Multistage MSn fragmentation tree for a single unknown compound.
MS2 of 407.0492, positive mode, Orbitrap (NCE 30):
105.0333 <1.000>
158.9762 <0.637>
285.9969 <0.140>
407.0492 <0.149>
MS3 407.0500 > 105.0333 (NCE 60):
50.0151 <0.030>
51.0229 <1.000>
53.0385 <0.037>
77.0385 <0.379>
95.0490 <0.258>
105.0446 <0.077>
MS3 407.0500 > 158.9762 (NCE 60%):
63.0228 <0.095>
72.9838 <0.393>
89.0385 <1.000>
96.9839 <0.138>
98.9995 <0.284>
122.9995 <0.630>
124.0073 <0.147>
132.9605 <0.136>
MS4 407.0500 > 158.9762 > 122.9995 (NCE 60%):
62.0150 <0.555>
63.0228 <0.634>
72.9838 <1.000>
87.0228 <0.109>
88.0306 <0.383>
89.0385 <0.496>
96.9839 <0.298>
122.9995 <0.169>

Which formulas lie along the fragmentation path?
C18H17Cl2N4OS+ -(C11H12Cl2N4S)-> C7H5O+
C18H17Cl2N4OS+ -(C11H12N4OS)-> C7H5Cl2+ -(ClH)-> C7H4Cl+
1. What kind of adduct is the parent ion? [M+H]+
2. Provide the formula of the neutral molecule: C18H16Cl2N4OS
3. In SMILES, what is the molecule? Cn1c(CNC(=O)c2ccccc2)nnc1SCc1ccc(Cl)c(Cl)c1
